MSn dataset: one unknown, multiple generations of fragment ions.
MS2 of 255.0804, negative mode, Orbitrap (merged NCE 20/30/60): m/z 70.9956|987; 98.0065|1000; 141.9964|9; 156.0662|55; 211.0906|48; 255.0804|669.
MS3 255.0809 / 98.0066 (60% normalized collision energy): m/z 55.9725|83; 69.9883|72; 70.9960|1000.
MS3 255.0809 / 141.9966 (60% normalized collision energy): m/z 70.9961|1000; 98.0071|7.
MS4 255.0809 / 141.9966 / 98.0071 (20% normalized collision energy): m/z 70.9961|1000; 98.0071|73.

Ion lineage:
C11H15N2O3S-, minus C7H11NO3 gives C4H4NS-
adduct	[M-H]-
formula	C11H16N2O3S
smiles	Cc1ncsc1C(=O)NC(C(=O)O)C(C)(C)C
